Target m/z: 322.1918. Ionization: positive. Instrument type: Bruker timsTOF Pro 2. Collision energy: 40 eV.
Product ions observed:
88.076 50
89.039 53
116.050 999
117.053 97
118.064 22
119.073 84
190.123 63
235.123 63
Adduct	[M+H]+
Formula	C20H23N3O
Groups	secondary amine, tertiary amine, nitrile, benzene ring, morpholine
Name	3-({[2-(morpholin-4-yl)-2-phenylethyl]amino}methyl)benzonitrile
Smiles	N#Cc1cccc(CNCC(c2ccccc2)N2CCOCC2)c1
